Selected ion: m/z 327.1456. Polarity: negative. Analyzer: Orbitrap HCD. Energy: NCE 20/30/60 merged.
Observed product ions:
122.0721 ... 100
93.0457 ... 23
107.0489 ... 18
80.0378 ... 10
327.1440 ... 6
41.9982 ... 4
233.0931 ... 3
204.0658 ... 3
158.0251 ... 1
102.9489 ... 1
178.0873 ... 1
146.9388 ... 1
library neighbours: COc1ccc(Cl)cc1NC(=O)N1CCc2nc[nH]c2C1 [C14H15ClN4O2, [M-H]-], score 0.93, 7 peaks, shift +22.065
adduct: [M-H]-
formula: C17H20N4O3
diagnostic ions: 41.9982 = cyanate
smiles: CCOC(=O)Cc1ccc(NC(=O)N2CCc3nc[nH]c3C2)cc1
name: ETHYL 2-[4-({1H,4H,5H,6H,7H-IMIDAZO[4,5-C]PYRIDINE-5-CARBONYL}AMINO)PHENYL]ACETATE
